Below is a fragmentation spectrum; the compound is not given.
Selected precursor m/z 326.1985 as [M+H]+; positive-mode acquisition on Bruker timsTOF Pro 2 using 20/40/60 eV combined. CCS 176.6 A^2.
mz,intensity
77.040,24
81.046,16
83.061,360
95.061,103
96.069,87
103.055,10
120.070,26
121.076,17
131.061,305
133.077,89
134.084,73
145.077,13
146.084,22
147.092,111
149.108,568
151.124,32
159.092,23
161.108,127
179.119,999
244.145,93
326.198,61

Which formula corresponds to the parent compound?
C18H23N5O
What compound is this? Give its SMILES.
Cn1ccnc1C(NCc1ccc2cn[nH]c2c1)C1CCOCC1
